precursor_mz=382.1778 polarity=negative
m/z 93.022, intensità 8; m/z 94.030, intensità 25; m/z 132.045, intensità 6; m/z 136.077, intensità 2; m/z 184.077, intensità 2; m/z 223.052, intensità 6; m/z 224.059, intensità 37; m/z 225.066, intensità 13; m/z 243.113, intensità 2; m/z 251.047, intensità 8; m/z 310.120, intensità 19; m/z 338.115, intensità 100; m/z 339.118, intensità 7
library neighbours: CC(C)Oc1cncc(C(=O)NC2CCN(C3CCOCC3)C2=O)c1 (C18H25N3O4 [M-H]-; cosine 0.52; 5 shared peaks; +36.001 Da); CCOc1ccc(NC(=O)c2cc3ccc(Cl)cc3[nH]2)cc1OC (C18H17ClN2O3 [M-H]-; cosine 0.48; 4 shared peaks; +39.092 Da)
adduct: [M-H]-
formula: C21H25N3O4
groups: amide; benzene ring; pyridine; morpholine
name: N-[4-methyl-3-(morpholine-4-carbonyl)phenyl]-6-(propan-2-yloxy)pyridine-3-carboxamide
smiles: CC(C)Oc1ccc(C(=O)Nc2ccc(C)c(C(=O)N3CCOCC3)c2)cn1
instrument: Bruker timsTOF Pro 2
collision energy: 60 eV
ccs: 205.1
